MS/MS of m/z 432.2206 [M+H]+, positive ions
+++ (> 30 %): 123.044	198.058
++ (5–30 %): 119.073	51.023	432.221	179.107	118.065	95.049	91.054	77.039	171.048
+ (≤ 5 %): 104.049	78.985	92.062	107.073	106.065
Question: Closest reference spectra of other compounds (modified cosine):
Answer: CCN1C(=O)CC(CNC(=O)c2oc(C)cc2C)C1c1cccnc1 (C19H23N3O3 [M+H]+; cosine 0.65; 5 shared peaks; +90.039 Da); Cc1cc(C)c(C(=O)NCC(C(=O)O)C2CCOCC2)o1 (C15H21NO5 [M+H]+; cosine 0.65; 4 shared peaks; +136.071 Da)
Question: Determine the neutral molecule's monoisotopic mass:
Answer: 431.2130
Question: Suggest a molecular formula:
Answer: C24H33NO4S
Question: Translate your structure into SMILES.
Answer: CC(C)(C)Oc1cc(CCC(C)(C)N2Cc3ccc(S(C)(=O)=O)cc3C2)ccc1O
Question: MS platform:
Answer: Orbitrap ID-X, MSn scans merged into one pseudo-MS2
Question: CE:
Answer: NCE 15/20/40/60 merged
